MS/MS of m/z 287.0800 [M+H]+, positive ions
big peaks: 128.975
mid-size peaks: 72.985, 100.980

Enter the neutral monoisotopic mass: 286.0720
Which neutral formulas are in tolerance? C12H15ClN2O4 (+2.4 ppm), C8H8F2N8O2 (-3.9 ppm), C15H11FN2O3 (-9.3 ppm); 45 CHNOPSFCl formulas within 10 ppm
What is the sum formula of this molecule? C12H15ClN2O4
Parent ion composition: C12H16ClN2O4+
What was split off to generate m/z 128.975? C7H14N2O2
Identify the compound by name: 2-[1-(5-chlorofuran-2-carbonyl)-3-hydroxypiperidin-3-yl]acetamide
Structure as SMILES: NC(=O)CC1(O)CCCN(C(=O)c2ccc(Cl)o2)C1
MS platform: Bruker timsTOF Pro 2
Which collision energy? 60 eV
Collision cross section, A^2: 159.6
